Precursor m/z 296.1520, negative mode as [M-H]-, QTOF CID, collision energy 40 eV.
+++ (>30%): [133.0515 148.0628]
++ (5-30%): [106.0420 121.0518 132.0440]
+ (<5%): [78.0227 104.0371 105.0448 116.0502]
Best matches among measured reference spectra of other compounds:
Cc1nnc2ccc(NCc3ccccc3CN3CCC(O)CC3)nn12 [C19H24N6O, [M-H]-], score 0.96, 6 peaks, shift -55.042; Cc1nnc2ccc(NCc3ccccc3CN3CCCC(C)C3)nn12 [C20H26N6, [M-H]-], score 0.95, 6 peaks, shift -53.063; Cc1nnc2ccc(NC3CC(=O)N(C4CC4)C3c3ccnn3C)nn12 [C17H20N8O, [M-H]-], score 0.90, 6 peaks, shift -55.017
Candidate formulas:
C16H19N5O (+1.1 ppm), C13H28FNOS2 (-1.2 ppm), C12H27NO5S (-5.8 ppm), C11H25FN3O3P (-8.3 ppm); 18 CHNOPSFCl formulas within 10 ppm
Give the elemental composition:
C16H19N5O
Write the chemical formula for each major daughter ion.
148.0628 C6H6N5-, 133.0515 C6H5N4-, 121.0518 C5H5N4-
Structure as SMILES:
CCOCc1ccccc1CNc1ccc2nc(C)nn2n1
